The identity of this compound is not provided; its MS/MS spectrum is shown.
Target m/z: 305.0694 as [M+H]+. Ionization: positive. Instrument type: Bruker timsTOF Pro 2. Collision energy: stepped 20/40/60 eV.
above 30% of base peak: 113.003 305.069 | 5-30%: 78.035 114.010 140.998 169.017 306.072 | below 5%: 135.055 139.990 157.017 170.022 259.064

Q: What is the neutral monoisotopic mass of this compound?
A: 304.0615
Q: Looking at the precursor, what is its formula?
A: C15H14ClN2O3+
Q: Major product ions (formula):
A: 169.017 C7H6ClN2O+, 157.017 C6H6ClN2O+, 78.035 C5H4N+
Q: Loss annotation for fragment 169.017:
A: C8H8O2
Q: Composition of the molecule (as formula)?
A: C15H13ClN2O3
Q: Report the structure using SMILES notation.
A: O=C(NCC(C(=O)O)c1ccccc1)c1ccncc1Cl
